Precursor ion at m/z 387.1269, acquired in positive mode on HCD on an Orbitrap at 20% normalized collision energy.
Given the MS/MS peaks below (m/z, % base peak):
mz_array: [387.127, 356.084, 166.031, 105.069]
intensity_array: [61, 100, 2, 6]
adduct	[M+H]+
formula	C22H18N4OS
class	Thioethers / Aryl thioethers
name	Axitinib
smiles	CNC(=O)c1ccccc1Sc1ccc2c(C=Cc3ccccn3)n[nH]c2c1
